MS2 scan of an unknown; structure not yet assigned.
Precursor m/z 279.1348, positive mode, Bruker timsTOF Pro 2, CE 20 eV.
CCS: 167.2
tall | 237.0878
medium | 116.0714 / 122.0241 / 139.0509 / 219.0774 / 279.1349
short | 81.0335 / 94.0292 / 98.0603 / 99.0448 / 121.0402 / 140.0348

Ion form [M+H]+; neutral M computed as 279.1348 - 1.0073 = 278.1275.
Searched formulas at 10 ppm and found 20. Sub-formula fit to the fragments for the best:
C14H24ClFS +1.4 ppm, 69%
C14H18N2O4 +3.1 ppm, 100%
C12H20F2N2OS +3.9 ppm, 78%
C9H19ClN6O2 +6.2 ppm, 84%
C8H19N6O3P +6.8 ppm, 91%
Given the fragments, C14H18N2O4 is the most plausible formula (+3.1 ppm; RDBE 7).
Can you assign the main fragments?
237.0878 C11H13N2O4+, loss of propene (C3H6)
219.0774 C11H11N2O3+, loss of C3H8O
139.0509 C6H7N2O2+, loss of C8H12O2
122.0241 C6H4NO2+, loss of C8H15NO2
116.0714 C5H10NO2+, loss of C9H9NO2
Spectrum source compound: CC(C)Oc1cccnc1C(=O)NC1CC(C(=O)O)C1, C14H18N2O4.
